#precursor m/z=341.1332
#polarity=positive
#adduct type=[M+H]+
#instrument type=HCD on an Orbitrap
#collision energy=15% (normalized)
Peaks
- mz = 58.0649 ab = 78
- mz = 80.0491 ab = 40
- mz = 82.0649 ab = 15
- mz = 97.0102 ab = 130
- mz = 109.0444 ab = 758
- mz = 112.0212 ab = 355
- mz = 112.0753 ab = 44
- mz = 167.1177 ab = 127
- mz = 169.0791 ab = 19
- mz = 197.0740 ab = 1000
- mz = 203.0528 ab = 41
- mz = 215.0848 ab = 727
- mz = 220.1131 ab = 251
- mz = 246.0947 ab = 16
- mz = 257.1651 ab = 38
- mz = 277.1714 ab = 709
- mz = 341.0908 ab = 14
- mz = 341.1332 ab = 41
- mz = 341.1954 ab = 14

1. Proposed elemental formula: C16H21FN2O3S
2. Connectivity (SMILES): C1CN(S(=O)(=O)Cc2ccc(F)cc2)CCC1C(=O)NC1CC1
